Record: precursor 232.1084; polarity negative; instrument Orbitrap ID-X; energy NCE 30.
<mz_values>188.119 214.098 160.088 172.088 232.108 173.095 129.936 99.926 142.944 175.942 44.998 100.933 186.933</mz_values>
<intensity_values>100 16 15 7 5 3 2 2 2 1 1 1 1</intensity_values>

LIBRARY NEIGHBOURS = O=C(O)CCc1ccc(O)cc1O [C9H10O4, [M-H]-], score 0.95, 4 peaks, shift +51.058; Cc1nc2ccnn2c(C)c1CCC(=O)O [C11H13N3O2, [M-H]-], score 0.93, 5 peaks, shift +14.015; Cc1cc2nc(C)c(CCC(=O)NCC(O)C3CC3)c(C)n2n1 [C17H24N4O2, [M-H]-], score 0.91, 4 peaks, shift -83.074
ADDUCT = [M-H]-
NEUTRAL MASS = 233.1164
CANDIDATE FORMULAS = C7H16ClN7 (+0.5 ppm), C7H15F4N3O (+2.4 ppm), C12H15N3O2 (-3.2 ppm)
FORMULA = C12H15N3O2
FRAGMENTS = 214.098 C12H12N3O-; 188.119 C11H14N3-; 172.088 C10H10N3-; 160.088 C9H10N3-
SMILES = Cc1cc2nc(C)c(CCC(=O)O)c(C)n2n1
